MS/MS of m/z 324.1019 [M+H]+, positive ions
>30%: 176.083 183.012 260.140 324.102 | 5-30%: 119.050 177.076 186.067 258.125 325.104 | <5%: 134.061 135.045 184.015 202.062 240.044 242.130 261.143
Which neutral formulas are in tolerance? C11H18FN3O5S (-1.5 ppm), C14H17N3O4S (+2.0 ppm), C12H22NO5PS (-3.1 ppm), C9H18ClN7O2S (+4.6 ppm); 65 CHNOPSFCl formulas within 10 ppm. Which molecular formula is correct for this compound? C14H17N3O4S. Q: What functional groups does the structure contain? sulfonamide, benzene ring. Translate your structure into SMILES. C(C)(C)(C)c1nc(NS(=O)(=O)c2ccc3c(c2)CCO3)no1. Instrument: Bruker timsTOF Pro 2. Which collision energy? 20 eV. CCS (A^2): 176.5.
